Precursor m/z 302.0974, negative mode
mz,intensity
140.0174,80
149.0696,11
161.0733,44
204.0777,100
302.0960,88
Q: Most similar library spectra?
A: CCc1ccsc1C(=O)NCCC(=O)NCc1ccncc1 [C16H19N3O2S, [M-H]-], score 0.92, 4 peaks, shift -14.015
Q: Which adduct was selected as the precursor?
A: [M-H]-
Q: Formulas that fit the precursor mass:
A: C15H17N3O2S (+1.7 ppm), C9H19F2N3O4S (-5.8 ppm), C10H23FNO4PS (-7.5 ppm), C17H15F2NO2 (-7.9 ppm); 45 CHNOPSFCl formulas within 10 ppm
Q: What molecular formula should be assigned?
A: C15H17N3O2S
Q: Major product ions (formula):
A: 204.0777 C10H10N3O2-; 161.0733 C9H9N2O-; 140.0174 C6H6NOS-
Q: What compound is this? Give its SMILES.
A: O=C(NCCC(=O)NCc1cccnc1)c1sccc1C
Q: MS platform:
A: Bruker timsTOF Pro 2
Q: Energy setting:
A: 20 eV
Q: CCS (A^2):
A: 170.2
